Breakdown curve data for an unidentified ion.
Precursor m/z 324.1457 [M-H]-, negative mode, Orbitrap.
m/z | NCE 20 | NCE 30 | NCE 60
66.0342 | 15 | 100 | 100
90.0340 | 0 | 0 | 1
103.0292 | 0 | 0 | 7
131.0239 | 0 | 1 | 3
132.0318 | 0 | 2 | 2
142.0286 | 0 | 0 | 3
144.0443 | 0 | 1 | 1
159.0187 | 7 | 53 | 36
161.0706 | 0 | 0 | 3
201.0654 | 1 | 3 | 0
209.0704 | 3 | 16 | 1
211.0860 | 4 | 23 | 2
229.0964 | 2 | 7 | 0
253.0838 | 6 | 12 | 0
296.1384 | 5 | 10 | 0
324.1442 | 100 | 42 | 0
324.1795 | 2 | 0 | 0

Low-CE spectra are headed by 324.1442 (C17H18N5O2-); high-CE spectra are headed by 66.0342 (C4H4N-).
Question: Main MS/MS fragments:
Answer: 66.0342 C4H4N-
Question: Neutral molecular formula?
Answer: C17H19N5O2
Question: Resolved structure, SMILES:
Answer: CC(C)n1nnc2ccc(NC(=O)CCn3cccc3)cc2c1=O
